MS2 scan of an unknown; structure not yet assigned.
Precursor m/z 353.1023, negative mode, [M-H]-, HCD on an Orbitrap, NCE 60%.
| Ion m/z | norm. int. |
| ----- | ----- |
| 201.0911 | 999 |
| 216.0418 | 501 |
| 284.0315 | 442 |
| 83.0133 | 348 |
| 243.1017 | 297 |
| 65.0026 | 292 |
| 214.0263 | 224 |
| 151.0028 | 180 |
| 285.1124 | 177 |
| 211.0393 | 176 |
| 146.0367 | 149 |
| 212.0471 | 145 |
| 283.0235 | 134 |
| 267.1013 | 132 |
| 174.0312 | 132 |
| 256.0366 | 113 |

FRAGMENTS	284.0315 C15H8O6-, 283.0235 C15H7O6-, 151.0028 C7H3O4-
FORMULA	C20H18O6
CLASS	Phenylpropanoids and polyketides > Isoflavonoids
SMILES	CC(C)=CCc1c(O)ccc(-c2coc3cc(O)cc(O)c3c2=O)c1O
NAME	Licoisoflavone A
